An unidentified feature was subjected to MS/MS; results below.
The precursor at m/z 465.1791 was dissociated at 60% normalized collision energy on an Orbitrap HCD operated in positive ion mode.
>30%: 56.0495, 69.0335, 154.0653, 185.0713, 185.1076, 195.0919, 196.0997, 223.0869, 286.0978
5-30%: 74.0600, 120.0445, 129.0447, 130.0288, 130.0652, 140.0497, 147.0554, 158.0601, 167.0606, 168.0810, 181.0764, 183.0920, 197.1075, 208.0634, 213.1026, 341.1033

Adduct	[M+H]+
Formula	C24H24N4O6
Name	Tryptoquivaline R
Smiles	C12N(C(=O)C(C)(C)N1O)c1ccccc1C2(O)CC(C(=O)OC)n1cnc2ccccc2c1=O
